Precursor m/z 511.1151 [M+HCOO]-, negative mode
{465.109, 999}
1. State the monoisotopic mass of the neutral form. 466.1174
2. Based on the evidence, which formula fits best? C22H21F3N2O4S
3. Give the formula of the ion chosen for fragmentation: C23H22F3N2O6S-
4. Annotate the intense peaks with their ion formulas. 465.109 C22H20F3N2O4S-
5. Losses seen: CH2O2 (formic acid from the adduct) to 465.109
6. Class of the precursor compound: Benzenoids > Benzene and substituted derivatives > Anilides
7. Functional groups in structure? amide, sulfone, alcohol, benzene ring, trifluoromethyl
8. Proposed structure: Cc1c(C(=O)Nc2ccc(S(C)(=O)=O)cc2)cn(CCO)c1-c1ccccc1C(F)(F)F
9. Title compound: Esaxerenone
10. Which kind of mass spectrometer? Orbitrap ID-X
11. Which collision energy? NCE 15%
